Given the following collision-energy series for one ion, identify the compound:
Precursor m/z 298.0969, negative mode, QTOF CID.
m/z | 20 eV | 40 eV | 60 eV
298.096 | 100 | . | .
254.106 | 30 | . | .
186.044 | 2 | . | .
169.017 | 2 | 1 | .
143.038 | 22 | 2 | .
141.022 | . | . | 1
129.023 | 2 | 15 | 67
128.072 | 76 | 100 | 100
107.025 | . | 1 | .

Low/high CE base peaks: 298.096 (C13H17ClN3O3-) / 128.072 (C6H10NO2-).
What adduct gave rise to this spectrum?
[M-H]-
Top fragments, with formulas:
254.106 C12H17ClN3O-; 143.038 C6H8ClN2-; 129.023 C5H6ClN2-; 128.072 C6H10NO2-
Proposed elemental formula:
C13H18ClN3O3
Structure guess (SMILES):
C(C(=O)NC(C)(C(=O)O)C1CC1)n1nc(C)c(Cl)c1C
